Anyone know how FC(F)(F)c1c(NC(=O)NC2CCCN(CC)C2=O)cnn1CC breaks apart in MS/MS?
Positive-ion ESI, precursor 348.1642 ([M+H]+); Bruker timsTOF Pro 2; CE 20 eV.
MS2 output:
BIG PEAKS, 30-100%: 143.1186; 169.0979
MID-SIZE PEAKS, 5-30%: 98.0972; 348.1645
SMALL PEAKS, 0-5%: 180.0746
CCS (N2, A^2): 174.4
